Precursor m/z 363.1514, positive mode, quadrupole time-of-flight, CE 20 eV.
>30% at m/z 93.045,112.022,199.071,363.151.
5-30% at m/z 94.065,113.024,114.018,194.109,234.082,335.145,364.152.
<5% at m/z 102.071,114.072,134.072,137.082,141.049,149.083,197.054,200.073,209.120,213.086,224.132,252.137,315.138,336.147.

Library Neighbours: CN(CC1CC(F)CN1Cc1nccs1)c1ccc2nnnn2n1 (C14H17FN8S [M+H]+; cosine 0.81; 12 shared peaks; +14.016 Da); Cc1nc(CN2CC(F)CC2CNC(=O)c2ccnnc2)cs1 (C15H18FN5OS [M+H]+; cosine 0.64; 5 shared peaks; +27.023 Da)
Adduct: [M+H]+
Candidate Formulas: C15H19FN8S (+1.1 ppm), C14H21ClF2N6O (+2.2 ppm), C15H24F2N4S2 (+8.5 ppm); 90 CHNOPSFCl formulas within 10 ppm
Formula: C15H19FN8S
Groups: tertiary amine; pyrrolidine; thiazole
Smiles: Cc1ncsc1CN1CC(F)CC1CN(C)c1ccc2nnnn2n1
